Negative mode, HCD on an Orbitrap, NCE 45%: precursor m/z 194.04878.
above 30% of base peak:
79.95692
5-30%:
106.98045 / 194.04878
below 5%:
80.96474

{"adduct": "[M-H]-", "neutral_mass": "195.0565", "formula": "C6H13NO4S", "fragments": "106.98045 C2H3O3S-, 80.96474 HO3S-, 79.95692 O3S-", "smiles": "O=S(=O)(O)CCN1CCOCC1", "name": "MES"}
